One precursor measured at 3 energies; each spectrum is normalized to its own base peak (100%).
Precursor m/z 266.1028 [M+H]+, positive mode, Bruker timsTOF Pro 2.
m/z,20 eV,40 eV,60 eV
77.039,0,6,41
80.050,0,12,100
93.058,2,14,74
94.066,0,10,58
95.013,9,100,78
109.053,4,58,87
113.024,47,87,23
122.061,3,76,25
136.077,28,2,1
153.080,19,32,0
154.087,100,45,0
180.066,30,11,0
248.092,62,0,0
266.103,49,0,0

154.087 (C8H12NO2+) rules the low-energy spectrum, and 80.050 (C5H6N+) rules the high-energy one.
Formula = C13H15NO5
Smiles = O=C(O)C1(C(=O)N2CCOC(c3ccco3)C2)CC1
